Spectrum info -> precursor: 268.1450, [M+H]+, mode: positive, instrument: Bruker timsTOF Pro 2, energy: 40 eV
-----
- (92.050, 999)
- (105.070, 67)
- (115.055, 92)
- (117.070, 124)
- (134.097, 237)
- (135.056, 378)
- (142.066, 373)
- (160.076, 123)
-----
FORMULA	C16H17N3O
FRAGMENTS	160.076 C10H10NO+, 142.066 C10H8N+, 135.056 C7H7N2O+, 134.097 C9H12N+, 117.070 C9H9+, 115.055 C9H7+, 105.070 C8H9+, 92.050 C6H6N+
GROUPS	urea, benzene ring, pyridine
SMILES	O=C(NCc1ccccn1)N1CCc2ccccc2C1
